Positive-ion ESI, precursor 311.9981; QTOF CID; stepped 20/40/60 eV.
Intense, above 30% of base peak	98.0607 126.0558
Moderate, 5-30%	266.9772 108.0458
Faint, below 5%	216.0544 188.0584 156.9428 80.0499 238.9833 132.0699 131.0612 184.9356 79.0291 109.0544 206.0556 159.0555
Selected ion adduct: [M+H]+. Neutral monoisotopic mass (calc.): 310.9906. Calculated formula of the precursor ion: C11H11BrN3O3+. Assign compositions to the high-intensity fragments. 266.9772 C10H8BrN2O2+; 216.0544 C11H8N2O3+; 188.0584 C10H8N2O2+; 108.0458 C6H6NO+; 98.0607 C5H8NO+. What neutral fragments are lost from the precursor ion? CH3NO (formamide (or NH3 + CO)) to 266.9772. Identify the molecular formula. C11H10BrN3O3. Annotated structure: NC(=O)C1(c2nc(-c3ccc(Br)o3)no2)CCC1.
